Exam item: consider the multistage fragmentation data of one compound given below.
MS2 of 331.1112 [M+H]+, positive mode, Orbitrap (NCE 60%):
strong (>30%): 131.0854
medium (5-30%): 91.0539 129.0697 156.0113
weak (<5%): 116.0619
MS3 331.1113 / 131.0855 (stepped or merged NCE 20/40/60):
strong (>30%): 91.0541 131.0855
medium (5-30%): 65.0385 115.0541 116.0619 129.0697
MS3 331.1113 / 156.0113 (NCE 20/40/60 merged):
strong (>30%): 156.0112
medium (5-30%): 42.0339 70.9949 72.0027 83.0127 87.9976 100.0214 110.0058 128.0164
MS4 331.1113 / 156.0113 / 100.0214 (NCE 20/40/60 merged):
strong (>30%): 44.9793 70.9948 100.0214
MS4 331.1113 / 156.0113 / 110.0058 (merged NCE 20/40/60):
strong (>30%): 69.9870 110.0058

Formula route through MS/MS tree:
C17H19N2O3S+, minus C7H8N2O3S gives C10H11+
C17H19N2O3S+, minus C11H13NO gives C6H6NO2S+, minus C2O2 gives C4H6NS+
C17H19N2O3S+, minus C11H13NO gives C6H6NO2S+, minus CH2O2 gives C5H4NS+
{"formula": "C17H18N2O3S", "smiles": "Cc1nc(CNC(=O)C2CCCc3ccccc32)sc1C(=O)O"}
